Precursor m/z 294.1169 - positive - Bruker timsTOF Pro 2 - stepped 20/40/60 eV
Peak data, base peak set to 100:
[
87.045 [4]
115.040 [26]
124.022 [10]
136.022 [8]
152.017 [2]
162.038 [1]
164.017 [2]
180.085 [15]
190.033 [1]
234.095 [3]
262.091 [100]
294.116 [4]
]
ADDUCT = [M+H]+
FORMULA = C15H19NO3S
NAME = methyl 4-(3-methyl-2,3,4,5-tetrahydro-1,5-benzothiazepin-5-yl)-4-oxobutanoate
SMILES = COC(=O)CCC(=O)N1CC(C)CSc2ccccc21
